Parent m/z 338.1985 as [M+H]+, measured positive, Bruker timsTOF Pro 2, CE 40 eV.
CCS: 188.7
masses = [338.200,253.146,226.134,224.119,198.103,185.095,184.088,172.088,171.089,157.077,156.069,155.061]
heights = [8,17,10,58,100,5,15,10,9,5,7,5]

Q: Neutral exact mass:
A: 337.1903
Q: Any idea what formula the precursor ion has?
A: C19H24N5O+
Q: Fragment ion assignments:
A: 253.146 C15H17N4+; 226.134 C14H16N3+; 224.119 C14H14N3+; 198.103 C12H12N3+; 184.088 C11H10N3+
Q: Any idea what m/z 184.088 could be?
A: C11H10N3+
Q: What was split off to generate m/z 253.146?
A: C4H7NO
Q: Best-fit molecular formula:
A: C19H23N5O
Q: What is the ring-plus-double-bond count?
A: 11
Q: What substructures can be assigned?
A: amide, tertiary amine, aniline nitrogen, benzene ring, piperazine, pyrimidine
Q: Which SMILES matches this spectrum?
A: O=C(CN1CCN(c2ccnc(-c3ccccc3)n2)CC1)NC1CC1
